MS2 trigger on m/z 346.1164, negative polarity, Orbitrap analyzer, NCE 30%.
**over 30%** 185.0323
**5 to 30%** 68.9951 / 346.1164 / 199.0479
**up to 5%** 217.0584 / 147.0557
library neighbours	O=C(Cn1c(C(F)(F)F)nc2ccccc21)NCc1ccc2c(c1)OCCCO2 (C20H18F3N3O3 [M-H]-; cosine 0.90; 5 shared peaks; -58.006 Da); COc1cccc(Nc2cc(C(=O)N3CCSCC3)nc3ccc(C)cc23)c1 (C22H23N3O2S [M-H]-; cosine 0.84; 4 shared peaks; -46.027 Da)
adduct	[M-H]-
formula	C18H16F3N3O
fragments	199.0479 C9H6F3N2-; 185.0323 C8H4F3N2-; 68.9951 CF3-
smiles	Cc1cc(C)cc(NC(=O)Cn2c(C(F)(F)F)nc3ccccc32)c1
name	N-(3,5-dimethylphenyl)-2-[2-(trifluoromethyl)-1H-benzimidazol-1-yl]acetamide
